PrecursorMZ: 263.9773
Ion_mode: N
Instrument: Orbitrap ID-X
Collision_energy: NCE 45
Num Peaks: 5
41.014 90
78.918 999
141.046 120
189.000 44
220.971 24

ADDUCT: [M-H]-
FORMULA: C10H8BrN3O
SMILES: Nc1nc(=O)c(Br)c(-c2ccccc2)[nH]1
NAME: 2-amino-5-bromo-6-phenylpyrimidin-4-ol
